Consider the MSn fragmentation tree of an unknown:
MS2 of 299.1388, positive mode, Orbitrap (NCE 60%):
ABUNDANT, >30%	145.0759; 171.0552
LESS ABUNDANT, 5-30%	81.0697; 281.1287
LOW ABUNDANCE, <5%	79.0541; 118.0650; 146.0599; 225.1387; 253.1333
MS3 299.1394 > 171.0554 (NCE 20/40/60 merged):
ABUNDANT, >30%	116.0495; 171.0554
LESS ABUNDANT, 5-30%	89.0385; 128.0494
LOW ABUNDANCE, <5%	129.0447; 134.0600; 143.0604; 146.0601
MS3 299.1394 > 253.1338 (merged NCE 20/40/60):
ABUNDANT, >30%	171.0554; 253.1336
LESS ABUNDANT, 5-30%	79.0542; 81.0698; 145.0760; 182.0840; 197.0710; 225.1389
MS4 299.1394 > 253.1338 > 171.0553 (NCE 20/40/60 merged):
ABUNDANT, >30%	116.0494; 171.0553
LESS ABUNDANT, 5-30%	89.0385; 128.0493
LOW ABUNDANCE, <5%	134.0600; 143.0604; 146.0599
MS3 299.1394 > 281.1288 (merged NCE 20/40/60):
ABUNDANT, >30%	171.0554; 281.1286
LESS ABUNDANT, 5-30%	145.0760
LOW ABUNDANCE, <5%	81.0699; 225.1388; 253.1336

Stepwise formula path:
C17H19N2O3+ -(C7H12O2)-> C10H7N2O+
C17H19N2O3+ -(CH2O2)-> C16H17N2O+ -(C6H10)-> C10H7N2O+
C17H19N2O3+ -(H2O)-> C17H17N2O2+
adduct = [M+H]+
formula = C17H18N2O3
smiles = O=C(O)C1CCCCC1C(=O)Nc1cnc2ccccc2c1
